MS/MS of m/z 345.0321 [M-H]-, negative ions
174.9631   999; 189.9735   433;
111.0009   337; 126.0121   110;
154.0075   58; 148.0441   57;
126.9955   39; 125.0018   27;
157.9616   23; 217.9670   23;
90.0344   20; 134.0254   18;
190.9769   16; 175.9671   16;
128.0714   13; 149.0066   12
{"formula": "C13H15ClN2O5S", "fragments": "189.9735 C6H5ClNO2S-, 174.9631 C6H4ClO2S-, 154.0075 C7H5ClNO-, 148.0441 C5H10NO2S-, 126.0121 C6H5ClN-, 111.0009 C6H4Cl-", "smiles": "C1CC(C(=O)O)CCN1S(=O)(=O)c1cc(Cl)cc(C(N)=O)c1", "instrument": "Bruker timsTOF Pro 2", "collision_energy": "60 eV", "ccs": "169.1"}
